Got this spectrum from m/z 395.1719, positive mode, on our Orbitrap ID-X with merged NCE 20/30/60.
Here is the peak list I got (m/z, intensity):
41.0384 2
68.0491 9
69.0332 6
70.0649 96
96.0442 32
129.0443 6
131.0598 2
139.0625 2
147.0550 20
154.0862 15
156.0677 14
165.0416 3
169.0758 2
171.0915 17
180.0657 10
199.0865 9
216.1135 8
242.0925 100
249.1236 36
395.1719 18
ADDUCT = [M+H]+
FORMULA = C21H22N4O4
GROUPS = methoxy; urea; benzene ring; pyrrolidine
SMILES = COc1cccc(NC(=O)N2CCC(Oc3cnc4ccccc4n3)C2)c1OC
NAME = N-(2,3-dimethoxyphenyl)-3-(quinoxalin-2-yloxy)pyrrolidine-1-carboxamide
